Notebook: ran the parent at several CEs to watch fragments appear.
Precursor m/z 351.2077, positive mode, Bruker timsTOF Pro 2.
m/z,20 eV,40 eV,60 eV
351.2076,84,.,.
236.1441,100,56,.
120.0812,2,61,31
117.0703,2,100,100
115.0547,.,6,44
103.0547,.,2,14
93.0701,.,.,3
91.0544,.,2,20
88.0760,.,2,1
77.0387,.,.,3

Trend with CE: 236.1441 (C17H18N+) dominant early, 117.0703 (C9H9+) dominant late.
Name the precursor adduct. [M+H]+
List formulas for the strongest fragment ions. 236.1441 C17H18N+, 120.0812 C8H10N+, 117.0703 C9H9+, 115.0547 C9H7+, 103.0547 C8H7+, 91.0544 C7H7+
Which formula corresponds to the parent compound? C22H26N2O2
Output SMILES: c1ccccc1CC(NC1Cc2ccccc2C1)C(=O)N1CCOCC1
